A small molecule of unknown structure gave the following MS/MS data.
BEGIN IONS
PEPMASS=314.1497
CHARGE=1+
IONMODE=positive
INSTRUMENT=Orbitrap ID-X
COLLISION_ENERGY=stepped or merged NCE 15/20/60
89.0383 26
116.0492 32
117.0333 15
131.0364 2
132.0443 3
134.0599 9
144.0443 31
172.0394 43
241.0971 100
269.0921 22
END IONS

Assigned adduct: [M+H]+. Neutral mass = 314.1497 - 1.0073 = 313.1424 Da.
Mass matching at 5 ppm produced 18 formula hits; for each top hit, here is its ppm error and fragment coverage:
C17H19N3O3 -0.7 ppm, 100%
C12H20ClN7O +2.0 ppm, 81%
C11H20N7O2P +2.6 ppm, 77%
C10H19N9OS -2.9 ppm, 85%
C10H16FN9O2 +4.2 ppm, 77%
Best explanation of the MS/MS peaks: C17H19N3O3 (-0.7 ppm, RDBE 10).
Going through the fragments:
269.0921 C15H13N2O3+, loss of dimethylamine or ethylamine (C2H7N)
241.0971 C14H13N2O2+, loss of C3H7NO
172.0394 C10H6NO2+, loss of C7H14N2O
144.0443 C9H6NO+, loss of C8H14N2O2
116.0492 C8H6N+, loss of C9H14N2O3
These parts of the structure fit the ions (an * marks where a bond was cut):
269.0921 *C(=O)C1CCCN1C(=O)c1ocnc1-c1ccccc1
241.0971 *C1CCCN1C(=O)c1ocnc1-c1ccccc1
172.0394 *C(=O)c1ocnc1-c1ccccc1
144.0443 *c1ocnc1-c1ccccc1
Candidate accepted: CN(C)C(=O)C1CCCN1C(=O)c1ocnc1-c1ccccc1, C17H19N3O3.
